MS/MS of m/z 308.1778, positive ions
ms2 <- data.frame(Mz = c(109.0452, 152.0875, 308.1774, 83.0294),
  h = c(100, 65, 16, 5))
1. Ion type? [M+H]+
2. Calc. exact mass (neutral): 307.1696
3. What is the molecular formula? C16H22FN3O2
4. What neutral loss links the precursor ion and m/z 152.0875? C7H12N2O2
5. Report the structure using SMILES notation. CN(CC(=O)NC1CCCCNC1=O)Cc1cccc(F)c1
6. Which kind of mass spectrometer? Bruker timsTOF Pro 2
7. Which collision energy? stepped 20/40/60 eV
8. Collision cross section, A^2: 175.2
